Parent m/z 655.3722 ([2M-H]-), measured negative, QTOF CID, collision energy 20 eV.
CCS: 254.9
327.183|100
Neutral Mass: 328.1899
Formula: C18H24N4O2
